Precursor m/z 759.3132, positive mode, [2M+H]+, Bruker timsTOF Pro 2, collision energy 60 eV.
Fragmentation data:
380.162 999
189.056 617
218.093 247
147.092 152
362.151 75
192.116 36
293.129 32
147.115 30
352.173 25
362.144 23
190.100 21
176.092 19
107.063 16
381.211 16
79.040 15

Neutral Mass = 379.1532
Precursor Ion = C42H43N6O8+
Fragments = 380.162 C21H22N3O4+; 362.151 C21H20N3O3+; 218.093 C11H12N3O2+; 189.056 C11H9O3+; 147.092 C9H11N2+
Formula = C21H21N3O4
Rdbe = 13
Groups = amide; lactam; methoxy; benzene ring; pyridine; furan
Smiles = COc1cccc2c(C)c(C(=O)NC3CCCN(c4cccnc4)C3=O)oc12
